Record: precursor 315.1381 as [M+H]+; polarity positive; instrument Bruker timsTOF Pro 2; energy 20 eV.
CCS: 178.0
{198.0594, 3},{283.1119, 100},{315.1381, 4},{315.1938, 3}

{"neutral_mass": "314.1300", "formula": "C14H22N2O4S", "precursor_ion": "C14H23N2O4S+", "neutral_losses": "CH4O (methanol) to 283.1119", "groups": "amide; alcohol; methoxy; pyrrolidine; thiazole", "smiles": "COC(C)(C)c1nc(C)c(C(=O)N2CCC(O)(CO)C2)s1"}
